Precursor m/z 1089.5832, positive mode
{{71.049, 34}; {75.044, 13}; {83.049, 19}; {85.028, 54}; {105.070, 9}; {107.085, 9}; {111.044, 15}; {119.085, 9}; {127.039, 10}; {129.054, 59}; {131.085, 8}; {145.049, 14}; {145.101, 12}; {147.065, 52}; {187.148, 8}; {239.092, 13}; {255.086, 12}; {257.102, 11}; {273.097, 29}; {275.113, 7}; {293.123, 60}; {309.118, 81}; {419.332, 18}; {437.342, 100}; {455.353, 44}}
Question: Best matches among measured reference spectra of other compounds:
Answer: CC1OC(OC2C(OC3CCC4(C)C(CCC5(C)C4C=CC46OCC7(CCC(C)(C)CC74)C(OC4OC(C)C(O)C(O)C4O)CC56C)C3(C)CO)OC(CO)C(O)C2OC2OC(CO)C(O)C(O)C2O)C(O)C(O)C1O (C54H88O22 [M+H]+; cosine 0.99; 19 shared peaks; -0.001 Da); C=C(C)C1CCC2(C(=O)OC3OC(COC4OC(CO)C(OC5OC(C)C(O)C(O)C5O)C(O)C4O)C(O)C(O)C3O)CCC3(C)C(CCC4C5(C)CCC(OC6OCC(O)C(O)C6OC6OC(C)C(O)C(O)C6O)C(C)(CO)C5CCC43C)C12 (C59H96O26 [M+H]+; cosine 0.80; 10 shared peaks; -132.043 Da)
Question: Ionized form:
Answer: [M+H]+
Question: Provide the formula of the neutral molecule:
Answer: C54H88O22
Question: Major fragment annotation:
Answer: 437.342 C30H45O2+; 309.118 C12H21O9+; 293.123 C12H21O8+
Question: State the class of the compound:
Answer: Lipids and lipid-like molecules > Prenol lipids > Terpene glycosides
Question: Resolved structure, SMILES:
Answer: CC1OC(OC2C(CO)OC(OC3C(O)C(CO)OC(OC4CCC5(C)C(CCC6(C)C5C=CC57OCC8(CCC(C)(C)CC85)C(O)CC67C)C4(C)CO)C3OC3OC(C)C(O)C(O)C3O)C(O)C2O)C(O)C(O)C1O
Question: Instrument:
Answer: Orbitrap ID-X
Question: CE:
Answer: stepped or merged NCE 15/20/60
